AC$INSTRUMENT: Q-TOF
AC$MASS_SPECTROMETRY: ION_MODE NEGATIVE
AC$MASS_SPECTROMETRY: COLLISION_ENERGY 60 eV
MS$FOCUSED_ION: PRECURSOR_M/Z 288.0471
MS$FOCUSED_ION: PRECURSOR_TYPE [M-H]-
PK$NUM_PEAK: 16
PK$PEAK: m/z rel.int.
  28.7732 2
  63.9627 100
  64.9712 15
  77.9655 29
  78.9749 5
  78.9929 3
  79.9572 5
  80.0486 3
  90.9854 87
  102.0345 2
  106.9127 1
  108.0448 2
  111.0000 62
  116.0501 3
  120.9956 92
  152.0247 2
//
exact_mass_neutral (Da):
289.0539
Elemental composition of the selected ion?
C12H15ClNO3S-
Calculated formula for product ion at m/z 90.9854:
C2H3O2S-
Top-ranked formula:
C12H16ClNO3S
Assigned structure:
c1cc(Cl)ccc1C(C)(C)NS(=O)(=O)C1COC1
